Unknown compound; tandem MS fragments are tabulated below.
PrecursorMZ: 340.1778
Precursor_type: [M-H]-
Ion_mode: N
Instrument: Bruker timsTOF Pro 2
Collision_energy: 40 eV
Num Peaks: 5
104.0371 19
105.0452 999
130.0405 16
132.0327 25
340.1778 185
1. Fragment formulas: 105.0452 C6H5N2-
2. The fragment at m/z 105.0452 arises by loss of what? C12H17N3O2
3. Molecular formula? C18H23N5O2
4. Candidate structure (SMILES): CCn1cc(C2OCCCC2CNC(=O)c2cc(C#N)[nH]c2C)cn1
5. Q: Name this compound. 5-cyano-N-{[(2R,3S)-2-(1-ethyl-1H-pyrazol-4-yl)oxan-3-yl]methyl}-2-methyl-1H-pyrrole-3-carboxamide
